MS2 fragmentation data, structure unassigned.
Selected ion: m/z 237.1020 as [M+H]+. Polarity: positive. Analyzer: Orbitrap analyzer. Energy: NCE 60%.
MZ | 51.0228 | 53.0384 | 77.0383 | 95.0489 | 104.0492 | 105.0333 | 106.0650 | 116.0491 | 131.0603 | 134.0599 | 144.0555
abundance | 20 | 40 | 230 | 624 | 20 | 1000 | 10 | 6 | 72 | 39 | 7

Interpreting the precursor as [M+H]+ gives M = 237.1020 - 1.0073, i.e. 236.0947 Da.
Q: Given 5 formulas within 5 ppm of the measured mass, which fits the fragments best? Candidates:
C15H12N2O -1.0 ppm, 100%
C7H16N4O3S +1.7 ppm, 33%
C7H14ClFN6 -2.2 ppm, 9%
C10H12F4N2 +4.5 ppm, 15%
The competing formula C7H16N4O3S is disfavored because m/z 131.0603, explained by C15H12N2O as C8H7N2+, is not a subformula ion of it.
Given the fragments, C15H12N2O is the most plausible formula (-1.0 ppm; RDBE 11).
Annotated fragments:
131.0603 C8H7N2+, loss of C7H6O
105.0333 C7H5O+, loss of C8H8N2; benzoyl
77.0383 C6H5+, loss of C9H8N2O; phenyl
Substructures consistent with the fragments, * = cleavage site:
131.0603 *Nc1ccc2[nH]ccc2c1
105.0333 *C(=O)c1ccccc1
77.0383 *c1ccccc1
It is N-(1H-indol-5-yl)benzamide, C15H12N2O; SMILES string c1c(NC(=O)c2ccccc2)ccc2[nH]ccc12.
